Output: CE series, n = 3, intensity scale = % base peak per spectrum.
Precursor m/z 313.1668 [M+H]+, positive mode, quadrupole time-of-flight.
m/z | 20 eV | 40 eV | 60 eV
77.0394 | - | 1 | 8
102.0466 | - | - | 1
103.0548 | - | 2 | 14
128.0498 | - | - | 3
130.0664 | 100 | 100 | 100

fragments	130.0664 C9H8N+
formula	C17H20N4O2
smiles	N1(Cc2cccc3[nH]ccc23)CC(C)OC(c2nc(C)no2)C1
